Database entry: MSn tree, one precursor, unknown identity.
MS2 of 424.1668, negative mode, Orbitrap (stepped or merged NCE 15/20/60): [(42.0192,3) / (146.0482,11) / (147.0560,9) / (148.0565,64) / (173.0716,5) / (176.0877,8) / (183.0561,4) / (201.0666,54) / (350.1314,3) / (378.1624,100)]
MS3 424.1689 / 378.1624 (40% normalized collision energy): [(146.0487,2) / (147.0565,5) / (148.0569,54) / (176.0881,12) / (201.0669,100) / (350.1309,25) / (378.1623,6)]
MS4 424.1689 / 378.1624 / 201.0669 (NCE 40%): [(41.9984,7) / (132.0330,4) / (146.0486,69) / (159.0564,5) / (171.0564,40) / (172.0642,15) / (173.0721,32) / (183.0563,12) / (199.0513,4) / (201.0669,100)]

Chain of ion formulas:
C23H23FN3O4-, minus CH2O2 gives C22H21FN3O2-, minus C11H12FN gives C11H9N2O2-
Anyone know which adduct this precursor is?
[M+HCOO]-
What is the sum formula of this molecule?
C22H22FN3O2
Structure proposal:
O=C(CCCc1ccc2[nH]c(=O)[nH]c2c1)N1CC2(CCC2)c2c(F)cccc21
